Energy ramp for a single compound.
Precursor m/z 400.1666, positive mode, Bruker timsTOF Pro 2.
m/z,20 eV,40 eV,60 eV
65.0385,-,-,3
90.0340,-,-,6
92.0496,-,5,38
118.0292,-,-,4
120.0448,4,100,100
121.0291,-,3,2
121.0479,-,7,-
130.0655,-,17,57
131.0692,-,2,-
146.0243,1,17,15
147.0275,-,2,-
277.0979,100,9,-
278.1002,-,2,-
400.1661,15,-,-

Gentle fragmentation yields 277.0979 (C17H13N2O2+) as the main ion, while stronger fragmentation makes 120.0448 (C7H6NO+) the main ion.
What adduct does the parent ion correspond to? [M+H]+. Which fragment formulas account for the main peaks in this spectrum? 277.0979 C17H13N2O2+, 146.0243 C8H4NO2+, 130.0655 C9H8N+, 120.0448 C7H6NO+, 92.0496 C6H6N+. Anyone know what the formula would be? C24H21N3O3. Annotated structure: COc1ccccc1NC(=O)c1ccc(NC(=O)Cc2c[nH]c3ccccc23)cc1.
